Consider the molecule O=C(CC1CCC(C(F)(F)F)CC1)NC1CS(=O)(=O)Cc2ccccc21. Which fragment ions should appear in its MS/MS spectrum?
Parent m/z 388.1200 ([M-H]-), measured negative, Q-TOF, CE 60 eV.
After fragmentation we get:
m/z 91.055:4, 105.070:6, 115.055:100, 116.050:3, 168.083:3, 179.018:4, 191.068:5, 208.095:7
CCS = 190.1
